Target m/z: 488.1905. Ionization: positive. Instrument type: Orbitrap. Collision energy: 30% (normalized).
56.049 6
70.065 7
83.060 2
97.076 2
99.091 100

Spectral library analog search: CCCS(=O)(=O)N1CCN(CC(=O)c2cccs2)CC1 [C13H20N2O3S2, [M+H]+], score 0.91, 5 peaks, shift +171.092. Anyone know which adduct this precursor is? [M+H]+. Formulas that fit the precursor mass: C24H24F3N5O3 (+0.2 ppm), C15H30ClF4N5O6 (+2.4 ppm), C20H32F3NO7S (-4.0 ppm); 133 CHNOPSFCl formulas within 5 ppm. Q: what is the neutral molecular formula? C24H24F3N5O3. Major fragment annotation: 99.091 C5H11N2+; 70.065 C4H8N+; 56.049 C3H6N+. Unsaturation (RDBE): 14. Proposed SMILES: Cc1cc(-c2nc(CN3CCNCC3)no2)cc2c1C(=O)N(Cc1ccc(OC(F)(F)F)cc1)C2.
